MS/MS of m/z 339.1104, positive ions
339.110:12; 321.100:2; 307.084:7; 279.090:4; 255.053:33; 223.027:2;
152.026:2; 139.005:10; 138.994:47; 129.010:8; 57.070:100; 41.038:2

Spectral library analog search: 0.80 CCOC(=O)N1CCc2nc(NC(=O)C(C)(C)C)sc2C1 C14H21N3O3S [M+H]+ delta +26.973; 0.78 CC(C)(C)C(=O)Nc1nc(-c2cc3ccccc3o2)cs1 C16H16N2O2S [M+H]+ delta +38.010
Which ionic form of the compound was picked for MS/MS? [M+H]+
Top-ranked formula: C16H19ClN2O4
Major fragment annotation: 307.084 C15H16ClN2O3+, 279.090 C14H16ClN2O2+, 255.053 C11H12ClN2O3+, 138.994 C7H4ClO+, 57.070 C4H9+
Compound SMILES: COC(=O)C1=NN(C(=O)c2cccc(Cl)c2)C(O)(C(C)(C)C)C1
Which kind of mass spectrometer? Orbitrap ID-X
CE: NCE 15/20/60 merged
